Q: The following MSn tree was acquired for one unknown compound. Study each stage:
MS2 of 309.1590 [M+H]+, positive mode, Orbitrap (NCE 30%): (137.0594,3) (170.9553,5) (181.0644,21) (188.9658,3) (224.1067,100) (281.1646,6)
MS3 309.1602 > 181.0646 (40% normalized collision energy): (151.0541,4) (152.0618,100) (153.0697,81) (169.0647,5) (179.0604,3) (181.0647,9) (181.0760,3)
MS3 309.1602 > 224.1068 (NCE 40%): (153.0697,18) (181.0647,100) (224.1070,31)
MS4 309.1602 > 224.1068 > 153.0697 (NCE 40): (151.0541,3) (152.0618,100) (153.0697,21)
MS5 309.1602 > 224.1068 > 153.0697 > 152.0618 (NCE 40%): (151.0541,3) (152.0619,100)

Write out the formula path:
C19H21N2O2+ -(C6H12N2O)-> C13H9O+
C19H21N2O2+ -(C4H7NO)-> C15H14NO+ -(C3H5NO)-> C12H9+ -(H)-> C12H8+
Formula	C19H20N2O2
Name	4-(biphenyl-4-ylcarbonyl)-3-ethylpiperazin-2-one
Smiles	CCC1C(=O)NCCN1C(=O)c1ccc(-c2ccccc2)cc1
